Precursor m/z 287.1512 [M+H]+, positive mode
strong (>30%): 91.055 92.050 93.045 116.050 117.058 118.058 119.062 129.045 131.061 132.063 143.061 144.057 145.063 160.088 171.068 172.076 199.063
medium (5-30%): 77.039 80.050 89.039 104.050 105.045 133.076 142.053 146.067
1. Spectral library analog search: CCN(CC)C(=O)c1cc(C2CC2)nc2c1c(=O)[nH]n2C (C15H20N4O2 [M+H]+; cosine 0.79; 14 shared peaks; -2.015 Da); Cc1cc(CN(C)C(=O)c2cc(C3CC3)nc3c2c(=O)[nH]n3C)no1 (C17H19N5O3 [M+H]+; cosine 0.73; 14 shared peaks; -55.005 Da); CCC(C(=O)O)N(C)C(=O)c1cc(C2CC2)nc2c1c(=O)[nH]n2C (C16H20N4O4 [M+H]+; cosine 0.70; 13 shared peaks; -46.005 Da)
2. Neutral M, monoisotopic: 286.1430
3. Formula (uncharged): C15H18N4O2
4. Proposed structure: Cn1[nH]c(=O)c2c(C(=O)NCC3CC3)cc(C3CC3)nc21
5. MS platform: Bruker timsTOF Pro 2
6. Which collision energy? 60 eV
7. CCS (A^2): 170.9
